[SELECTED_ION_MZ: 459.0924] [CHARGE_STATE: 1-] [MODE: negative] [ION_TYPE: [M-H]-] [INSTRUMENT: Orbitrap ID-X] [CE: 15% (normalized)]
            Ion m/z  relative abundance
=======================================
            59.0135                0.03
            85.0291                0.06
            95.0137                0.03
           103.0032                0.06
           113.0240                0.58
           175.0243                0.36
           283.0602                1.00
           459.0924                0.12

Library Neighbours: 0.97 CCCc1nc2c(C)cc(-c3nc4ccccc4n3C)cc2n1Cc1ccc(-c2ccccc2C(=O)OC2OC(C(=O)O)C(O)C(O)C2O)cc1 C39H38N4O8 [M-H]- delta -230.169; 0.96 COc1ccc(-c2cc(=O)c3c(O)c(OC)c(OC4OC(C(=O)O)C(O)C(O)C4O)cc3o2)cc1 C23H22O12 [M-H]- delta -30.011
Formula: C22H20O11
Diagnostic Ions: 175.0243 = glucuronate minus water, 113.0240 = hexuronic-acid or hexose ring fragment, 59.0135 = acetate or sugar cross-ring ion
Np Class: Shikimates and Phenylpropanoids / Flavonoids
Smiles: COc1c(OC2OC(C(=O)O)C(O)C(O)C2O)cc(O)c2c(=O)cc(-c3ccccc3)oc12
Name: Wogonoside
Main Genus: Scutellaria
